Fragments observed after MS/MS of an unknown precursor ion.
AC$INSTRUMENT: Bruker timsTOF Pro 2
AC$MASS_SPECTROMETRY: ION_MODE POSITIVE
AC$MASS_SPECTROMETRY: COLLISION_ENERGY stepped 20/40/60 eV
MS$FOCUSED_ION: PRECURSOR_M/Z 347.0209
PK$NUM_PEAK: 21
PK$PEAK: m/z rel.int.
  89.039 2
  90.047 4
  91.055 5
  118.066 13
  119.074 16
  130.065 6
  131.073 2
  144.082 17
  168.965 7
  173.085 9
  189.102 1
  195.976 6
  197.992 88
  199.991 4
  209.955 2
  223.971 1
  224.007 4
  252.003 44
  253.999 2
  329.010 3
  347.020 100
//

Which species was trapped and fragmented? [M+H]+. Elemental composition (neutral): C13H13BrF2N2O2. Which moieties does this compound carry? amide; lactam; benzene ring; aryl bromide. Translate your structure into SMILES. Cc1cc(N2CCC(NC(=O)C(F)F)C2=O)ccc1Br. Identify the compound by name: N-[1-(4-bromo-3-methylphenyl)-2-oxopyrrolidin-3-yl]-2,2-difluoroacetamide.
